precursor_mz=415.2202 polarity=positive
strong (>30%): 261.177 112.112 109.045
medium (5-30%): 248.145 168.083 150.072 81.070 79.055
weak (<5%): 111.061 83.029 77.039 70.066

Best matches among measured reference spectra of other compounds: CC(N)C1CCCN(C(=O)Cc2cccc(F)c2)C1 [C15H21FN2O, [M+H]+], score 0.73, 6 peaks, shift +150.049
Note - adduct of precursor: [M+H]+
What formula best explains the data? C24H28F2N2O2
Structure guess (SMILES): CN(C(=O)Cc1cccc(F)c1)C1CCCCC1N(C)C(=O)Cc1cccc(F)c1
Instrument: Bruker timsTOF Pro 2
Collision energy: 60 eV
Collision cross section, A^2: 191.3
